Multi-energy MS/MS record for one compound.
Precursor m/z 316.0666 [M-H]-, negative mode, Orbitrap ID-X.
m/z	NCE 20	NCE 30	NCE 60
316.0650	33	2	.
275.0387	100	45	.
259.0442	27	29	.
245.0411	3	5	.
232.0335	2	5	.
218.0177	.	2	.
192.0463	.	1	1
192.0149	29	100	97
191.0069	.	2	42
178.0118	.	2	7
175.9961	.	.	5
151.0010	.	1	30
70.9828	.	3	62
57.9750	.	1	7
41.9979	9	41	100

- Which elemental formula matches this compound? C14H12FN5OS
- Molecular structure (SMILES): CC(=NNc1nc(-c2ccc(F)cc2)cs1)c1nonc1C
